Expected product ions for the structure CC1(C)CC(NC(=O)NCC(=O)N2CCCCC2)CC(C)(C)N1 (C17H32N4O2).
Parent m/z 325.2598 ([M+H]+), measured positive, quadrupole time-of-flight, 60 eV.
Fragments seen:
large [> 30 %]: m/z 81.0701	84.0810	86.0966	110.0603
medium [5–30 %]: m/z 79.0543	82.0651	84.0450	92.0497	95.0859	98.0968	101.0346	112.0762	123.1170	143.1178	169.0979	183.1504
small [≤ 5 %]: m/z 67.0417	68.0503	69.0701	85.0392
Ion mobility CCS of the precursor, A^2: 184.5
